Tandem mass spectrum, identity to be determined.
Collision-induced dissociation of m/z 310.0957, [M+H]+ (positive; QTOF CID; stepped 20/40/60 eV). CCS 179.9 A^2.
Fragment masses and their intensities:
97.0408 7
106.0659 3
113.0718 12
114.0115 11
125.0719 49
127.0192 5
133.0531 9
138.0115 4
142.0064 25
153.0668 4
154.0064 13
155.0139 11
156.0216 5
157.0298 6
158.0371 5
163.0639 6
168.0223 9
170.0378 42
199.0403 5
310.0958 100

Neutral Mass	309.0880
Fragments	170.0378 C8H9ClNO+; 154.0064 C7H5ClNO+; 142.0064 C6H5ClNO+; 125.0719 C6H9N2O+; 113.0718 C5H9N2O+
Formula	C14H16ClN3O3
Groups	amide; methoxy; benzene ring; pyrazole; aryl chloride
Smiles	CCn1cc(OCC(=O)Nc2cc(Cl)ccc2OC)cn1
